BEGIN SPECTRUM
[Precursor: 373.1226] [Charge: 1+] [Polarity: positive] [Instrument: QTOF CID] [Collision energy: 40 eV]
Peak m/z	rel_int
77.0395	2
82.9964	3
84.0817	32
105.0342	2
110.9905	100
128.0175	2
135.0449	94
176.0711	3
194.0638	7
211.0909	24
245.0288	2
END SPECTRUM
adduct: [M+H]+
formula: C19H20N2O4S
smiles: O=C(NC1CCN(C(=O)Cc2ccc3c(c2)OCO3)CC1)c1ccsc1
